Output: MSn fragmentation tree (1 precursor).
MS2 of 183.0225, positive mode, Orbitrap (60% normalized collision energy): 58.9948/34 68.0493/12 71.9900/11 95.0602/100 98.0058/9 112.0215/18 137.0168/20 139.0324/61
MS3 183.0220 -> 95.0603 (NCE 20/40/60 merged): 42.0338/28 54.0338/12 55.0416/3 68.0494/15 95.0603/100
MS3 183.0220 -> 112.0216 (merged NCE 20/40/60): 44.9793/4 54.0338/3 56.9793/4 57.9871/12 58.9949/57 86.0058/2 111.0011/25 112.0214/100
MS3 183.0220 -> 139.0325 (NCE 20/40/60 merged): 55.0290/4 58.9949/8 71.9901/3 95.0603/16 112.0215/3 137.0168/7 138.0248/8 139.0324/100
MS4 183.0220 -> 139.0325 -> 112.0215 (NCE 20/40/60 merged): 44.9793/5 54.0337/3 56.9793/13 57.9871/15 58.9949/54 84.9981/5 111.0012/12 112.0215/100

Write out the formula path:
C7H7N2O2S+ -(CO2)-> C6H7N2S+ -(CHN)-> C5H6NS+
Adduct: [M+H]+
Formula: C7H6N2O2S
Class: Imidazothiazoles
Smiles: Cc1nc2sccn2c1C(=O)O
